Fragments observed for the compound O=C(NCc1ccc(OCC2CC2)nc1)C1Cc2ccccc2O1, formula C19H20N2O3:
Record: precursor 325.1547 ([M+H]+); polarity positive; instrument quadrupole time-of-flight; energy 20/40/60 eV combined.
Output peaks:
- intense: 108.045 [C6H6NO+],271.108 [C15H15N2O3+]
- moderate: 91.052,91.055 [C7H7+],121.066 [C8H9O+],325.157 [C19H21N2O3+]
- faint: 119.050 [C8H7O+],120.055,122.061 [C7H8NO+],148.074,151.049,160.064 [C9H8N2O+],177.080 [C10H11NO2+],283.157,285.123 [C16H17N2O3+]
CCS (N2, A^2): 181.0
